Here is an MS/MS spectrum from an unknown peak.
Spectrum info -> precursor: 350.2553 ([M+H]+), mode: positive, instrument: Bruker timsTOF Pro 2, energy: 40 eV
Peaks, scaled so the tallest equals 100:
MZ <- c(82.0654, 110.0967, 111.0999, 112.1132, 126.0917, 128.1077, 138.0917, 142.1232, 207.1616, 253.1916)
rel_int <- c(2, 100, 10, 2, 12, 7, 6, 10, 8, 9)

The [M+H]+ assignment implies a neutral mass of 350.2553 - 1.0073 = 349.2480 Da.
Only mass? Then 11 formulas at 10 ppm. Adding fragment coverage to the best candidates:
C18H31N5O2 +0.7 ppm, 94%
C13H32ClN9 +3.2 ppm, 86%
C16H30F3N5 +7.7 ppm, 85%
Discriminating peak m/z 128.1077: C18H31N5O2 explains as C7H14NO+; C13H32ClN9 has no candidate.
Best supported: C18H31N5O2, mass error +0.7 ppm, RDBE 6.
Fragment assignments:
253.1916 C14H25N2O2+, loss of C4H7N3
207.1616 C11H19N4+, loss of C7H13NO2
142.1232 C8H16NO+, loss of C10H16N4O
138.0917 C8H12NO+, loss of C10H20N4O
128.1077 C7H14NO+, loss of C11H18N4O
126.0917 C7H12NO+, loss of C11H20N4O
110.0967 C7H12N+, loss of C11H20N4O2
The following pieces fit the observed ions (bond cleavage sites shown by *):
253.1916 *CC1CCCN1C(C)C(=O)N1CC(C)OC(C)C1
207.1616 *C(C)N1CCCC1Cn1nc(C)nc1C
142.1232 *CC1CCCN1C(C)C(*)=O
138.0917 *CC1CCCN1C(C)C(*)=O
Best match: O=C(C(C)N1CCCC1Cn1nc(C)nc1C)N1CC(C)OC(C)C1 [C18H31N5O2]
Be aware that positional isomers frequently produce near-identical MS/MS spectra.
